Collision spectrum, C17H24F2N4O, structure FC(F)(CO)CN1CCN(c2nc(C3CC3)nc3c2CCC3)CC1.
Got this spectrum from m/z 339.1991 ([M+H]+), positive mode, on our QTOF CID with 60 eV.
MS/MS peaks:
106.0656/24
107.0623/24
108.0774/25
123.0921/54
135.0922/26
159.0921/42
161.1076/42
173.1008/29
174.1079/34
175.1207/32
188.1185/100
202.1342/71
CCS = 184.8
